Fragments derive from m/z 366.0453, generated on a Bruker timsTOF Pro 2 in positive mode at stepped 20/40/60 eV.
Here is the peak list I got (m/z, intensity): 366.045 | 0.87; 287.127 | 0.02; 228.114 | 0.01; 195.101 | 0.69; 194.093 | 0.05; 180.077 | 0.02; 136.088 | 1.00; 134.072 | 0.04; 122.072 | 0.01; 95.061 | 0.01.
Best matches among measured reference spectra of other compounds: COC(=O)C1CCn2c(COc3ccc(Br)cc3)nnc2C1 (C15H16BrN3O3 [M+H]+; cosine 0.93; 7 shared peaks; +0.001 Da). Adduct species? [M+H]+. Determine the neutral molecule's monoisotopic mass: 365.0375. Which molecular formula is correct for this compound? C15H16BrN3O3. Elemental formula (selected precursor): C15H17BrN3O3+. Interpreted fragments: 194.093 C9H12N3O2+, 136.088 C7H10N3+, 134.072 C7H8N3+. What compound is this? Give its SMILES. COC(=O)C1CCc2nnc(COc3ccc(Br)cc3)n2C1.
